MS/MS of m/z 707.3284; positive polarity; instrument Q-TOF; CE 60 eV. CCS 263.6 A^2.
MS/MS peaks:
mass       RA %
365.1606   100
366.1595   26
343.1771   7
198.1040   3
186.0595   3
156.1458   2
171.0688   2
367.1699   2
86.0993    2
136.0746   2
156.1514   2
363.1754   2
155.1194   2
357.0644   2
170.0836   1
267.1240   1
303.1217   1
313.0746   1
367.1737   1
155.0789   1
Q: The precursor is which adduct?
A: [2M+Na]+
Q: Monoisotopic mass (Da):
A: 342.1692
Q: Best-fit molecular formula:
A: C18H22N4O3
Q: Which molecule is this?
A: 2-{1-[3-methyl-4-(1H-1,2,4-triazol-1-yl)benzoyl]azepan-4-yl}acetic acid
Q: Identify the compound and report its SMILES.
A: n1cnn(-c2ccc(C(=O)N3CCCC(CC(=O)O)CC3)cc2C)c1
